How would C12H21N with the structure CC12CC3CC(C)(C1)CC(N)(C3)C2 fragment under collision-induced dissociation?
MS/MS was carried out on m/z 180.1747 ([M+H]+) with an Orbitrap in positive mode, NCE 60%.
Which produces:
- W (0-5%): 55.0540 [C4H7+],135.1168 [C10H15+]
- M (5-30%): 69.0696,79.0540,81.0696,91.0540 [C7H7+],93.0696 [C7H9+],95.0853 [C7H11+],105.0697 [C8H9+],121.1010 [C9H13+],163.1482 [C12H19+]
- S (30-100%): 107.0853 [C8H11+]
